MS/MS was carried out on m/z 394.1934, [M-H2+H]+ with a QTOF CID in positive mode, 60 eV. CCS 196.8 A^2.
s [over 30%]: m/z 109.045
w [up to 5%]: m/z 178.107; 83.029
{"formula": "C23H26FN3O2", "diagnostic_ions": "109.045 = fluorobenzyl", "groups": "tertiary amine, benzene ring, aryl fluoride", "smiles": "Cc1ccccc1Cc1noc(CN(Cc2ccc(F)cc2)C2CCOCC2)n1"}
